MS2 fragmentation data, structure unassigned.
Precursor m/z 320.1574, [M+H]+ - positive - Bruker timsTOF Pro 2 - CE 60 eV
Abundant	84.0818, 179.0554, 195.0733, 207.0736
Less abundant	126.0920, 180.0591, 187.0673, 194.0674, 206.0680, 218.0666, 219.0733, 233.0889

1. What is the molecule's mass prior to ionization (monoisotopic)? 319.1496
2. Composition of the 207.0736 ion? C11H9F2N2+
3. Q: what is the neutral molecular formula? C17H19F2N3O
4. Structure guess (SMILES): C1(NC(C)=O)CCCN(c2cc(C)nc3c(F)c(F)ccc23)C1
5. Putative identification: N-[1-(7,8-difluoro-2-methylquinolin-4-yl)piperidin-3-yl]acetamide
